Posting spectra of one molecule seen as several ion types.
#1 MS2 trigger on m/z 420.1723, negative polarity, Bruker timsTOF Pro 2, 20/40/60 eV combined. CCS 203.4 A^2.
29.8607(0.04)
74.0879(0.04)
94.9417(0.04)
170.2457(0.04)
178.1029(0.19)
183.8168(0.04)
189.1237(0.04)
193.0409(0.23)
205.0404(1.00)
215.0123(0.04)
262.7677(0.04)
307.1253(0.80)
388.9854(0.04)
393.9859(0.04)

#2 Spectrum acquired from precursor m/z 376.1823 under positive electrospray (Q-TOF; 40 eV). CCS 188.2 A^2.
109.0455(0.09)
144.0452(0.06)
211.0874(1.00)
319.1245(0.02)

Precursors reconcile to 375.1741 from 420.1723 as [M+HCOO]-, 375.1750 from 376.1823 as [M+H]+.
formula	C23H22FN3O
fragments	from the [M+HCOO]- precursor, 307.1253 C19H16FN2O-; 205.0404 C13H5N2O-
smiles	N#CCCCn1cc(C(=O)N(Cc2ccc(F)cc2)C2CC2)c2ccccc21
name	1-(3-cyanopropyl)-N-cyclopropyl-N-[(4-fluorophenyl)methyl]-1H-indole-3-carboxamide
